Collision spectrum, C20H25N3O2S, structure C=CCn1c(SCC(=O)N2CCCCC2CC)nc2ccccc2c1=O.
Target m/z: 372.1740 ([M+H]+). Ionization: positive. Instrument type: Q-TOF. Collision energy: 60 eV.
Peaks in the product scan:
Big peaks, 30-100%: 132.0450. Mid-size peaks, 5-30%: 77.0387,104.0497,105.0339,112.1125,162.0014,191.0280,219.0230.
Ion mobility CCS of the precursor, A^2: 189.4
